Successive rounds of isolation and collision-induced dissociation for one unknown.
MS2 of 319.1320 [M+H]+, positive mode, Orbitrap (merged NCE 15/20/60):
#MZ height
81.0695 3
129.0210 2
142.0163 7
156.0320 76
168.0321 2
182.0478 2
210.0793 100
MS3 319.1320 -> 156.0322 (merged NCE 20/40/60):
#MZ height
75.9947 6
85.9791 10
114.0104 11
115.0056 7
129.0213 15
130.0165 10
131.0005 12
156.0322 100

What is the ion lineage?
C16H20ClN4O+ -(C10H13NO)-> C6H7ClN3+
Elemental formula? C16H19ClN4O
Translate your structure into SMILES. Cc1cccc(OCC2CCCN(c3ncc(Cl)cn3)C2)n1
